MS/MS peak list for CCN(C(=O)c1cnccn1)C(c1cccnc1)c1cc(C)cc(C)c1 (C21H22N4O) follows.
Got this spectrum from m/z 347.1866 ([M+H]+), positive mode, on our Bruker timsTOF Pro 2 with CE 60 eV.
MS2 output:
181.0891 100
180.0813 45
196.1125 11
166.0661 11
195.1049 9
167.0730 8
194.0965 7
106.0407 5
